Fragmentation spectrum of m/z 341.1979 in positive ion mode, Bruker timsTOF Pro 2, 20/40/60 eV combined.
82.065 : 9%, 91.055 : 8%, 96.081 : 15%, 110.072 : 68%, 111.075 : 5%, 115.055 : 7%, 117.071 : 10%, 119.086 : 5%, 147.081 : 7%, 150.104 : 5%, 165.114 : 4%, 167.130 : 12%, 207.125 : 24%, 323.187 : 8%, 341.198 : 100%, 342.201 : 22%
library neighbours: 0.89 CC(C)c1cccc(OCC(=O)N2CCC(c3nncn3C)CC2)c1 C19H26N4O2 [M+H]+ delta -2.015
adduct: [M+H]+
formula: C19H24N4O2
precursor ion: C19H25N4O2+
fragments: 323.187 C19H23N4O+; 207.125 C10H15N4O+; 167.130 C8H15N4+; 117.071 C9H9+; 110.072 C5H8N3+; 96.081 C6H10N+; 91.055 C7H7+; 82.065 C5H8N+
neutral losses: H2O (water) to 323.187
smiles: n1cn(C)c(C2CCN(C(=O)COc3ccc4c(c3)CCC4)CC2)n1
